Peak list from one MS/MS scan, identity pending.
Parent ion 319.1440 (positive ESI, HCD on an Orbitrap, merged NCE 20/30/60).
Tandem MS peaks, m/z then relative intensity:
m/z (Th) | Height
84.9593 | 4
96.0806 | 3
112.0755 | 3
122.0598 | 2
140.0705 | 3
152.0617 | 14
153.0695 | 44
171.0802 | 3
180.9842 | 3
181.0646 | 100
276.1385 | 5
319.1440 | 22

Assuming [M+H]+, what neutral mass results? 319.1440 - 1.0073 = 318.1367 Da.
Accurate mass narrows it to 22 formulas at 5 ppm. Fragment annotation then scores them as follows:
C20H18N2O2 -0.3 ppm, 96%
C11H20FN6O2P -0.7 ppm, 96%
C17H19FN2O3 -3.9 ppm, 96%
Parsimony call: C20H18N2O2 (-0.3 ppm, RDBE 13) beats C17H19FN2O3, which covers the fragments equally but needs more heteroatom kinds.
Given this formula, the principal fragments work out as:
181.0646 C13H9O+, loss of C7H10N2O
153.0695 C12H9+, loss of C8H10N2O2
152.0617 C12H8+, loss of C8H11N2O2
Q: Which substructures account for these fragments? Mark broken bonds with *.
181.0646 *C(=O)c1ccc(-c2ccccc2)cc1
153.0695 *c1ccc(-c2ccccc2)cc1
152.0617 *c1ccc(-c2ccccc2)cc1
Formula C20H18N2O2 - structure O=C(Nc1onc2c1CCCC2)c1ccc(-c2ccccc2)cc1.
